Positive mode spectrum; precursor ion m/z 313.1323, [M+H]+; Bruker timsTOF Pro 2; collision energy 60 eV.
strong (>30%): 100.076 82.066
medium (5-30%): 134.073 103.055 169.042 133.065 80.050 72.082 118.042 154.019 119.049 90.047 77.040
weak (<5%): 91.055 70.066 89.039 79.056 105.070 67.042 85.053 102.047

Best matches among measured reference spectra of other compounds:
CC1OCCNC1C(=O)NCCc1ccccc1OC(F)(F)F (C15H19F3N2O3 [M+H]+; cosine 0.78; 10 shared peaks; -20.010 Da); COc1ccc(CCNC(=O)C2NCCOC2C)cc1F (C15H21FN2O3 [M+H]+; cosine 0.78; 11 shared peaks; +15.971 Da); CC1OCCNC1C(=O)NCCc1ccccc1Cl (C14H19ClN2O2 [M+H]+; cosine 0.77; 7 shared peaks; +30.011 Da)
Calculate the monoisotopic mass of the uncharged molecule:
312.1241
Which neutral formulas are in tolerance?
C14H26Cl2O3 (-2.8 ppm), C15H21ClN2O3 (+3.1 ppm), C13H18ClFN6 (-4.9 ppm), C15H21ClF4 (-5.7 ppm), C18H17FN2O2 (-7.6 ppm); 43 CHNOPSFCl formulas within 10 ppm
What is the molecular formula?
C15H21ClN2O3
Seeing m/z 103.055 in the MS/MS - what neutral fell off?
C7H15ClN2O3
Q: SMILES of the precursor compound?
COc1ccc(CCNC(=O)C2NCCOC2C)c(Cl)c1
